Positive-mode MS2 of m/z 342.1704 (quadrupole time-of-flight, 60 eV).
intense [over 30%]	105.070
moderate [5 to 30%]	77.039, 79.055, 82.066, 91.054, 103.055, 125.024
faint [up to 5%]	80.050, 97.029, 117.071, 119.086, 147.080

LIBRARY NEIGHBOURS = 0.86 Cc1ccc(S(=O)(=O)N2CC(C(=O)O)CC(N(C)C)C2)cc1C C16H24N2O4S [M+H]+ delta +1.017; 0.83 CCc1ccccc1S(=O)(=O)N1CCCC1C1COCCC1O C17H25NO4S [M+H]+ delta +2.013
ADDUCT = [M+H]+
FORMULA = C20H23NO4
FRAGMENTS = 125.024 C6H5O3+, 105.070 C8H9+, 103.055 C8H7+, 97.029 C5H5O2+, 91.054 C7H7+, 82.066 C5H8N+, 79.055 C6H7+, 77.039 C6H5+
DIAGNOSTIC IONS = 91.054 = benzyl/tropylium; 77.039 = phenyl
SMILES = CC(C(=O)N1CCC(Cc2occc2C(=O)O)CC1)c1ccccc1
